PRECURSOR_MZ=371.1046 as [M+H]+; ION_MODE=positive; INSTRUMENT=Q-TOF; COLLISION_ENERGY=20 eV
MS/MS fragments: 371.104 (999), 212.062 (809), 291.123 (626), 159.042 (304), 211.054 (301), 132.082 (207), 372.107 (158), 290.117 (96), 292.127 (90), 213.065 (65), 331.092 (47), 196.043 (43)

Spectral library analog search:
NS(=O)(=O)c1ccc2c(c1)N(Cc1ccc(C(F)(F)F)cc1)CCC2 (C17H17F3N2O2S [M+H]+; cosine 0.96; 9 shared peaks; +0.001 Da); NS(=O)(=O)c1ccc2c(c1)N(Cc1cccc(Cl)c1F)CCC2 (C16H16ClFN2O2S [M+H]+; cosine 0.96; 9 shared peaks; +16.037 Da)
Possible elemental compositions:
C18H20ClFO5 (-2.7 ppm), C17H17F3N2O2S (+2.8 ppm), C9H21F3N4O4S2 (+4.6 ppm), C12H15F5N6S (-7.0 ppm); 142 CHNOPSFCl formulas within 10 ppm
What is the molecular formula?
C17H17F3N2O2S
How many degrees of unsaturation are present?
9
Which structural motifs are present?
aniline nitrogen, sulfonamide, benzene ring, trifluoromethyl
Library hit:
1-{[2-(trifluoromethyl)phenyl]methyl}-1,2,3,4-tetrahydroquinoline-7-sulfonamide
Give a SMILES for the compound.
NS(=O)(=O)c1ccc2c(c1)N(Cc1ccccc1C(F)(F)F)CCC2
